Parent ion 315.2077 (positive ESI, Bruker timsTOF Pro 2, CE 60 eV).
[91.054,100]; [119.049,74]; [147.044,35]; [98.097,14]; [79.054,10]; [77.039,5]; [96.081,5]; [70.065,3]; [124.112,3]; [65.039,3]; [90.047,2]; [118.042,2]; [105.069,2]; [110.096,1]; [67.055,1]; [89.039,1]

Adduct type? [M+H]+
Formula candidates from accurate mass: C11H28ClFN6O (+2.3 ppm), C18H31ClO2 (-2.7 ppm), C19H26N2O2 (+3.2 ppm), C13H28F2N2O4 (-4.1 ppm), C12H23FN8O (+8.1 ppm); 19 CHNOPSFCl formulas within 10 ppm
Based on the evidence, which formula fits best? C19H26N2O2
Key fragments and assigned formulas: 147.044 C9H7O2+; 119.049 C8H7O+; 98.097 C6H12N+; 91.054 C7H7+; 79.054 C6H7+
Product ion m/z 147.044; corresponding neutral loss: C10H20N2
Are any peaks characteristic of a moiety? 91.054 = benzyl/tropylium, 77.039 = phenyl, 70.065 = pyrrolinium (proline/pyrrolidine immonium)
Please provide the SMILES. CCN1CCCC1C1CCCN1C(=O)c1ccc2c(c1)COC2
What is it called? 1-(1,3-dihydro-2-benzofuran-5-carbonyl)-1'-ethyl-2,2'-bipyrrolidine
